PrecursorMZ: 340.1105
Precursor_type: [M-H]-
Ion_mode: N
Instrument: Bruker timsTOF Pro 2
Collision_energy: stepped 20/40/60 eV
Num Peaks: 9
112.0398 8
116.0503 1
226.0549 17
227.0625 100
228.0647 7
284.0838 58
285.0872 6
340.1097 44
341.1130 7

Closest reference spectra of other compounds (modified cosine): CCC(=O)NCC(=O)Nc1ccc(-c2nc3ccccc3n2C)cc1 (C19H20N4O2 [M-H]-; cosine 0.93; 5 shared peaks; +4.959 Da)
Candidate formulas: C18H16FN3O3 (+0.6 ppm), C19H20NO3P (-0.9 ppm), C11H16FN9OS (-1.4 ppm), C11H13F2N9O2 (+5.1 ppm), C13H22F3N3S2 (-8.6 ppm); 64 CHNOPSFCl formulas within 10 ppm
Neutral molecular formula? C18H16FN3O3
Canonical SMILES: CCC(=O)NCC(=O)Nc1ccc2nc(-c3ccc(F)cc3)oc2c1
What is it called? N-({[2-(4-fluorophenyl)-1,3-benzoxazol-6-yl]carbamoyl}methyl)propanamide
